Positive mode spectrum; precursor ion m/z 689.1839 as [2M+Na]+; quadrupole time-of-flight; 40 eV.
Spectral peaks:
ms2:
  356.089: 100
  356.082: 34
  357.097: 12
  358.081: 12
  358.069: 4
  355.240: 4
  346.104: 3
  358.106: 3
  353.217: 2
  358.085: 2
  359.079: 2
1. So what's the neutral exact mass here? 333.0970
2. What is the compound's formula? C16H19N3OS2
